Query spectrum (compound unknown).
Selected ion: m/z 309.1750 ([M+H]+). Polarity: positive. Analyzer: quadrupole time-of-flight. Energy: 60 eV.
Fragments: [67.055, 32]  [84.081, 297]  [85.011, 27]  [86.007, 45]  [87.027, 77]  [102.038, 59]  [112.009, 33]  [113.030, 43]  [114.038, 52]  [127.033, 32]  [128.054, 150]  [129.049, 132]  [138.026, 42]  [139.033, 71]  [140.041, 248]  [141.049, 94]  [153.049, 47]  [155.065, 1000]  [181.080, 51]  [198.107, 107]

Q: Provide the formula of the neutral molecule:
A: C15H24N4OS
Q: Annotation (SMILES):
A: N1(c2ncc(CC)s2)CCN(C(=O)C(N)C2CCC2)CC1
